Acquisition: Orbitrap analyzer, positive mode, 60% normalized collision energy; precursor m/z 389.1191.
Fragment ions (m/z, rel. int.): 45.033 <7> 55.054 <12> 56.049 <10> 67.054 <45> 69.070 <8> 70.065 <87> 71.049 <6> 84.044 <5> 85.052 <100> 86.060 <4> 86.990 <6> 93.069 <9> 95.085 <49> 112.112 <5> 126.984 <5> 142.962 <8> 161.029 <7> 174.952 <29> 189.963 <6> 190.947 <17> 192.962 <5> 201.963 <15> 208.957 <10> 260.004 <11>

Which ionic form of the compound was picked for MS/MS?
[M+H]+
Exact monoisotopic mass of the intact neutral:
388.1127
Which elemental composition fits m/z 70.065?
C4H8N+
Precursor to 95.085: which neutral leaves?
C9H14N2O5S2
What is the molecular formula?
C16H24N2O5S2
SMILES:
CC(O)CC1CCCN1C(=O)c1sccc1S(=O)(=O)N1CCOCC1
